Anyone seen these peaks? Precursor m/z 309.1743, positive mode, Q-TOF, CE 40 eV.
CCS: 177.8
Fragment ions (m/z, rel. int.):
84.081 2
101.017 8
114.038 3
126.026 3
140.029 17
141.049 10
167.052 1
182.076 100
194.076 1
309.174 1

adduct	[M+H]+
formula	C15H24N4OS
groups	secondary amine, imidazole
smiles	Cc1nn2c(CNC3(C)CCOCC3)c(C(C)C)nc2s1
name	4-methyl-N-{[2-methyl-6-(propan-2-yl)imidazo[2,1-b][1,3,4]thiadiazol-5-yl]methyl}oxan-4-amine
